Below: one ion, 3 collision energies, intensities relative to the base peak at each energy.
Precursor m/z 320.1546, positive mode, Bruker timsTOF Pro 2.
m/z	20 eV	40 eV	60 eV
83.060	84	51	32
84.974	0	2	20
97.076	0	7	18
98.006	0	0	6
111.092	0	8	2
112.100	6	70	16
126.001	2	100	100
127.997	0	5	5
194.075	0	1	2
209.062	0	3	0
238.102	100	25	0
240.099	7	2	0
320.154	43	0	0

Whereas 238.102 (C11H16N3OS+) is the most intense fragment under gentle conditions, 126.001 (C5H4NOS+) prevails under harsh ones.
{"adduct": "[M+H]+", "fragments": "238.102 C11H16N3OS+, 126.001 C5H4NOS+, 112.100 C6H12N2+, 97.076 C5H9N2+, 83.060 C4H7N2+", "formula": "C15H21N5OS", "smiles": "N1(CC)CCN(C(=O)c2csnc2C)CC1c1nccn1C"}
